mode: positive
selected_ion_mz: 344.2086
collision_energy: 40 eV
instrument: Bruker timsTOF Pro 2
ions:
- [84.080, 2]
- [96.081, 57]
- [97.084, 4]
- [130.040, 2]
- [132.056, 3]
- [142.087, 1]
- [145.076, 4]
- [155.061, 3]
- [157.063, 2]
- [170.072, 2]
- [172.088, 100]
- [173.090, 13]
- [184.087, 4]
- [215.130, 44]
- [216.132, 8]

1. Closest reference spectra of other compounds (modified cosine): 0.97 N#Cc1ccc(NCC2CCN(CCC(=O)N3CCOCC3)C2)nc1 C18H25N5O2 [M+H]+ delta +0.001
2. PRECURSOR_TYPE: [M+H]+
3. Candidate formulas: C18H25N5O2 (+1.5 ppm), C14H30FNO7 (+2.0 ppm), C15H29ClF3N3 (+3.2 ppm), C11H30N5O5P (+8.4 ppm), C16H24F3N5 (+8.6 ppm); 29 CHNOPSFCl formulas within 10 ppm
4. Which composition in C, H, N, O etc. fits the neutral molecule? C18H25N5O2
5. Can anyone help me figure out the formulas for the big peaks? 215.130 C12H15N4+, 184.087 C11H10N3+, 172.088 C10H10N3+, 145.076 C9H9N2+, 96.081 C6H10N+
6. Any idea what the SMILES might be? N#Cc1cccnc1NCC1CCN(CCC(=O)N2CCOCC2)C1
